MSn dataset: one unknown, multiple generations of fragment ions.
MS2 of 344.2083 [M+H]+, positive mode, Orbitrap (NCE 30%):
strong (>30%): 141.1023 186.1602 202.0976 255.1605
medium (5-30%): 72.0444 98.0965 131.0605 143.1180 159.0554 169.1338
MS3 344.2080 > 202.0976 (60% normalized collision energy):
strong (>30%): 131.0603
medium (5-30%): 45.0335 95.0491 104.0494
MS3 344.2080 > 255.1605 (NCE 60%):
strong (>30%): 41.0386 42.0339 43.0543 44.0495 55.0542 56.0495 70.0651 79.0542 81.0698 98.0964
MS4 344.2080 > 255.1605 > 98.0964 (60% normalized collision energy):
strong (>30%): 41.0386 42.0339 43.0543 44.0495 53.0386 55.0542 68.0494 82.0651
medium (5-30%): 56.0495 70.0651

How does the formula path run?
C18H26N5O2+ -(C7H14N2O)-> C11H12N3O+
C18H26N5O2+ -(C3H7NO2)-> C15H19N4+ -(C9H7N3)-> C6H12N+
{"formula": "C18H25N5O2", "smiles": "CN(C)C(=O)N1CCN(C(=O)Cc2[nH]nc3ccccc23)C(C)(C)C1"}
